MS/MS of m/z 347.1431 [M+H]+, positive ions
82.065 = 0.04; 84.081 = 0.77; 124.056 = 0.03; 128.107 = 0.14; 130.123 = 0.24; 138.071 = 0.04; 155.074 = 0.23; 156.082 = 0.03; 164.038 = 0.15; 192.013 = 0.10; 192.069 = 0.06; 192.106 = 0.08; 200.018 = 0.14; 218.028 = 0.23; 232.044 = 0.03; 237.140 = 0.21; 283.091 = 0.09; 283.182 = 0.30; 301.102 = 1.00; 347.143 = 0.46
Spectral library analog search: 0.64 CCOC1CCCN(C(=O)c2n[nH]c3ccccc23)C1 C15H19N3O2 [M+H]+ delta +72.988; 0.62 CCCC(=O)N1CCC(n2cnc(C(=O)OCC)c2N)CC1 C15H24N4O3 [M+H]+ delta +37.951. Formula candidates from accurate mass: C12H28Cl2N4OS (-0.8 ppm), C15H23FN2O4S (-1.3 ppm), C16H27O4PS (-2.7 ppm), C15H26ClF3OS (+3.8 ppm), C13H23ClN6OS (+4.5 ppm); 38 CHNOPSFCl formulas within 5 ppm. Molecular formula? C15H23FN2O4S. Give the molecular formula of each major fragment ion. 301.102 C13H18FN2O3S+, 218.028 C8H9FNO3S+, 164.038 C5H10NO3S+, 130.123 C7H16NO+, 84.081 C5H10N+. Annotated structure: c1(F)ccc(NCCO)c(S(=O)(=O)N2CCCC(OCC)C2)c1. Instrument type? Orbitrap ID-X. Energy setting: NCE 20.
